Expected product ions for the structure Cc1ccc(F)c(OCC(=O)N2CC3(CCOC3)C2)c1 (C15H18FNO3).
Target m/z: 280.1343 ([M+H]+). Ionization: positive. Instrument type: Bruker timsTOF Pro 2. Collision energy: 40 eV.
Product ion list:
# > 30 %
71.036 [C3H5NO+] 91.054 [C7H7+] 109.045 [C7H6F+] 111.061 [C7H8F+] 126.091 [C7H12NO+] 139.056 [C8H8FO+] 155.095 [C8H13NO2+]
# 5–30 %
67.054 [C5H7+] 77.038 [C6H5+] 79.054 [C6H7+] 82.065 [C5H8N+] 83.029 [C5H4F+] 83.049 [C5H7O+] 85.064 [C5H9O+] 95.029 [C6H4F+] 96.057 [C6H8O+] 96.081 [C6H10N+] 97.065 [C6H9O+] 110.061 [C6H8NO+] 119.050
Ion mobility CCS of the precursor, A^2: 167.2
